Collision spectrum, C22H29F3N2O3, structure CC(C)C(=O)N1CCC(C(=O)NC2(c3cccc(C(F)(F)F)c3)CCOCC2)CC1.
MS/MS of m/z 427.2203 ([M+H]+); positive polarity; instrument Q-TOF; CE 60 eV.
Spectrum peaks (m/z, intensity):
S > 30 %: 159.0421, 112.0761, 199.0732
M 5–30 %: 179.0661, 173.0593, 191.0666, 84.0817, 133.0451
Collision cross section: 193.2
